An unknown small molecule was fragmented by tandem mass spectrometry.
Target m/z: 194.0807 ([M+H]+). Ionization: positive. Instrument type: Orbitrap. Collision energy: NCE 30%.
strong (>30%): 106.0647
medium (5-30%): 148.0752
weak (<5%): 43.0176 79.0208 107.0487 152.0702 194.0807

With [M+H]+ as the ion type, we get M = 194.0807 - 1.0073 = 193.0734.
Filtering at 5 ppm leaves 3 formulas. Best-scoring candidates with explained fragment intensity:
C8H13F2NS -1.3 ppm, 0%
C5H12ClN5O +2.0 ppm, 1%
C10H11NO3 -2.4 ppm, 99%
m/z 106.0647 is explained by C10H11NO3 as C7H8N+; no subformula of C5H12ClN5O matches it.
Assigned: C10H11NO3; ppm error -2.4; rings + double bonds 6.
Given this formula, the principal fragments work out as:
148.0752 C9H10NO+, loss of formic acid (or H2O + CO) (CH2O2)
106.0647 C7H8N+, loss of C3H4O3
What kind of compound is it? Benzenoids > Benzene and substituted derivatives
Thus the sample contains actarit (C10H11NO3), drawn as CC(=O)Nc1ccc(CC(=O)O)cc1.
